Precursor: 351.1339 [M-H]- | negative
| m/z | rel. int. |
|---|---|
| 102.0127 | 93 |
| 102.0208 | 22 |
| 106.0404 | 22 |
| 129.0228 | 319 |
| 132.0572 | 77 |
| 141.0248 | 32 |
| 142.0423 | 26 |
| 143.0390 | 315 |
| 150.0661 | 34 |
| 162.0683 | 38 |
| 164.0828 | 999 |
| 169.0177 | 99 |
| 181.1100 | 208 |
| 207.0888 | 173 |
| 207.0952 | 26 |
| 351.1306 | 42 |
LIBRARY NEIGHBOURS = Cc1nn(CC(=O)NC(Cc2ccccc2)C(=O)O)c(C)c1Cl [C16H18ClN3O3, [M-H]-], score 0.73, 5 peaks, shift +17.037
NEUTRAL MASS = 352.1415
CANDIDATE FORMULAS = C15H21ClN6O2 (-0.8 ppm), C9H21F4N6O2P (+3.4 ppm), C10H18F6N6O (-9.8 ppm); 73 CHNOPSFCl formulas within 10 ppm
FORMULA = C15H21ClN6O2
SMILES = COCc1nc2n(n1)CC(NC(=O)Cn1nc(C)c(Cl)c1C)CC2
INSTRUMENT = Bruker timsTOF Pro 2
COLLISION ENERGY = 40 eV
CCS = 189.2
